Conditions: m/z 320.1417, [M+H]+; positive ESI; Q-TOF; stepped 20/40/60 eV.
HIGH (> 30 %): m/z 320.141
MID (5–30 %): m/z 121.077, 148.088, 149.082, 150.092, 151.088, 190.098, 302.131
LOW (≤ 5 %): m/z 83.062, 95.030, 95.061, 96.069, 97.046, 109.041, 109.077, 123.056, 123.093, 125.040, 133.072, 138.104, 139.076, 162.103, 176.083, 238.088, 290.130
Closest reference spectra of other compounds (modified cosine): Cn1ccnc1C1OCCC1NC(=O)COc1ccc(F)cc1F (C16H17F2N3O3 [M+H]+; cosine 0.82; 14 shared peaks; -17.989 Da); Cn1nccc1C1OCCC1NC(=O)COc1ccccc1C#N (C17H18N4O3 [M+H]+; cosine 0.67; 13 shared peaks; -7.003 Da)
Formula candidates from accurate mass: C16H18FN3O3 (+3.8 ppm), C13H19F6NO (-8.3 ppm), C14H26NO3PS (-8.4 ppm); 43 CHNOPSFCl formulas within 10 ppm
Best-fit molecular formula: C16H18FN3O3
What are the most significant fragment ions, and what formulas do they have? 302.131 C16H17FN3O2+, 149.082 C9H11NO+, 133.072 C5H11NO3+, 96.069 C5H8N2+, 83.062 C4H7N2+
What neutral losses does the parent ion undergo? H2O (water) to 302.131
Molecular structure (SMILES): Cn1ccnc1C1OCCC1NC(=O)COc1ccccc1F
